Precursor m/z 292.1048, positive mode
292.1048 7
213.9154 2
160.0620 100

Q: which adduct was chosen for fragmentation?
[M+H]+
Formula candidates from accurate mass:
C11H21Cl2F2NO (+2.4 ppm), C12H13N5O4 (+2.6 ppm), C10H18N3O5P (-3.0 ppm); 18 CHNOPSFCl formulas within 5 ppm
Based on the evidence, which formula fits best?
C12H13N5O4
How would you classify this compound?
Pyrrolopyrimidine nucleosides and nucleotides
Compound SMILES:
N#Cc1cn(C2OC(CO)C(O)C2O)c2ncnc(N)c12
Library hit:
Toyocamycin
Which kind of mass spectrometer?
Orbitrap ID-X
Collision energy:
NCE 15%
